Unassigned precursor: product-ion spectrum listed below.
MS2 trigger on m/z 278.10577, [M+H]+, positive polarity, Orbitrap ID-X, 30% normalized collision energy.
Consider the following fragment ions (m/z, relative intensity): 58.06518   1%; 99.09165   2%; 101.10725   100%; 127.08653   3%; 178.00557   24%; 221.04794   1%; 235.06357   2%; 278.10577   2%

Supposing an [M+H]+ ion, M works out to 278.10577 - 1.0073 = 277.0985 Da.
5 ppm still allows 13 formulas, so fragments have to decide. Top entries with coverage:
C7H15F4N5S +0.2 ppm, 98%
C9H13F2N5O3 -0.5 ppm, 100%
C14H16ClN3O +1.1 ppm, 100%
C13H16N3O2P +1.7 ppm, 100%
C14H16ClN3O or C9H13F2N5O3? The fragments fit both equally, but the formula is C14H16ClN3O (+1.1 ppm, RDBE 8).
Fragment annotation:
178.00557 C9H5ClNO+, loss of C5H12N2
127.08653 C6H11N2O+, loss of C8H6ClN
101.10725 C5H13N2+, loss of C9H4ClNO
Portions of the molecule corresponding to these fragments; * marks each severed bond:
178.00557 *C(=O)c1cc2cc(Cl)ccc2[nH]1
127.08653 *C(=O)N1CCN(C)CC1
101.10725 *N1CCN(C)CC1
Chemical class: Indolecarboxylic acids and derivatives
Candidate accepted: CN1CCN(C(=O)c2cc3cc(Cl)ccc3[nH]2)CC1, C14H16ClN3O.
